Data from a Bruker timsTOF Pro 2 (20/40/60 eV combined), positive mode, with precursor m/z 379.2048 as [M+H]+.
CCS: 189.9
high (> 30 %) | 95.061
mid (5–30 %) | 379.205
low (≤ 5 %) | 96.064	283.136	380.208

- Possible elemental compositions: C20H27F5O (-1.8 ppm), C21H23FN6 (+1.9 ppm), C12H29ClF2N6O3 (+4.6 ppm); 60 CHNOPSFCl formulas within 10 ppm
- Predicted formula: C21H23FN6
- Annotated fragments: 95.061 C5H7N2+
- Please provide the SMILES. Cc1cc(F)cc2c(N3CCCN(Cc4cnn(C)c4)CC3)c(C#N)cnc12
